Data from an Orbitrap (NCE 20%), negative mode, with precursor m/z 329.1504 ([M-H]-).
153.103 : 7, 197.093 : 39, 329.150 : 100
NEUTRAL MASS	330.1580
FORMULA	C18H22N2O4
SMILES	Cc1ccc(CC(=O)N2CCN(C(=O)C3CC3C(=O)O)CC2)cc1
